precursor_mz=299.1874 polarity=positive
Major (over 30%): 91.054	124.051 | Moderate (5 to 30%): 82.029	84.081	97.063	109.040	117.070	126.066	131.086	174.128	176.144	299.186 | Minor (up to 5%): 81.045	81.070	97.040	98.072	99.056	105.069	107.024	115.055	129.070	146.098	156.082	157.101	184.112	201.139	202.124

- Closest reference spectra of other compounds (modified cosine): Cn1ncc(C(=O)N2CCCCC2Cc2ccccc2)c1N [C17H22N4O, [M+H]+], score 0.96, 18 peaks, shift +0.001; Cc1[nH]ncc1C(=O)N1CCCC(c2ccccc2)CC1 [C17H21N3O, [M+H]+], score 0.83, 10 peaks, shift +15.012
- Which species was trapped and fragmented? [M+H-H2O]+
- Formula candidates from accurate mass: C17H24N4O2 (+2.4 ppm), C16H29ClN2O2 (-3.4 ppm), C14H28N4O2S (-8.3 ppm); 18 CHNOPSFCl formulas within 10 ppm
- Formula: C17H24N4O2
- Give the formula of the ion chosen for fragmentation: C17H23N4O+
- How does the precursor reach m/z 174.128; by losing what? C5H7N3O
- Give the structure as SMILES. Cc1ccc(C(=O)N2CCN(CCN3CCNC3=O)CC2)cc1
- Which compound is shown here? 1-{2-[4-(4-methylbenzoyl)piperazin-1-yl]ethyl}imidazolidin-2-one
- Instrument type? Bruker timsTOF Pro 2
- Collision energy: 40 eV
- Collision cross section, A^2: 169.9
